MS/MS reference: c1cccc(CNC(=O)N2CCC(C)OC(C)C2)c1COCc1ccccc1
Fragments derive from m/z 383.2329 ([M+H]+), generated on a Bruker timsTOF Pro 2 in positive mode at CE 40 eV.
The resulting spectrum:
strong (>30%): 70.066 91.055 114.055 146.060
medium (5-30%): 88.076 130.123 156.103 275.176
CCS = 191.8
